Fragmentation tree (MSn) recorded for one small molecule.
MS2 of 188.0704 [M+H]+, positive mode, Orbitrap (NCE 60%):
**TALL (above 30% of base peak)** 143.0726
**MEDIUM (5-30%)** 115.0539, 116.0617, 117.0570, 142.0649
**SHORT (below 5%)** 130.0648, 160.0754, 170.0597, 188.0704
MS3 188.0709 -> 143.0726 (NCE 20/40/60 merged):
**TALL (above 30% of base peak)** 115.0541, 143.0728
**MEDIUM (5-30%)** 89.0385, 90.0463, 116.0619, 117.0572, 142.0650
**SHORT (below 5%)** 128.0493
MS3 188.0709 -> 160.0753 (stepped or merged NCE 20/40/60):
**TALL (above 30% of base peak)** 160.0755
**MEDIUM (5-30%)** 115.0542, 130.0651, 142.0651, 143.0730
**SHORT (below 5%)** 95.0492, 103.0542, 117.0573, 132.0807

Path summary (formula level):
C11H10NO2+ -(CHO2)-> C10H9N+
C11H10NO2+ -(CO)-> C10H10NO+
Question: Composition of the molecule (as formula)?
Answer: C11H9NO2
Question: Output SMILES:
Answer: C(=O)(O)Cc1cnc2ccccc2c1
Question: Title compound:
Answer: 2-(QUINOLIN-3-YL)ACETIC ACID
